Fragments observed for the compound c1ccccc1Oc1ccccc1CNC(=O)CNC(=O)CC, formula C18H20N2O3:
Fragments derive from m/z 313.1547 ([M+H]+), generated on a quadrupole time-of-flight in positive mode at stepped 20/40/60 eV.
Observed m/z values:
77.039 | 4 [C6H5+]
115.055 | 4
153.070 | 10 [C12H9+]
154.077 | 5 [C12H10+]
155.086 | 29 [C12H11+]
165.070 | 17 [C13H9+]
181.065 | 4 [C13H9O+]
183.081 | 100 [C13H11O+]
Ion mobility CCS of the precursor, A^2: 248.1
